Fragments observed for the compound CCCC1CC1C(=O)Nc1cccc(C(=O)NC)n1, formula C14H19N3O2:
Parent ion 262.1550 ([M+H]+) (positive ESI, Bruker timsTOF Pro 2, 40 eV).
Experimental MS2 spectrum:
93.045 : 100% <C5H5N2+> / 107.061 : 3% <C6H7N2+> / 111.056 : 2% / 111.081 : 2% <C7H11O+> / 121.040 : 28% <C6H5N2O+>
134.072 : 38% <C7H8N3+> / 135.056 : 3% <C7H7N2O+> / 152.082 : 12% <C7H10N3O+>
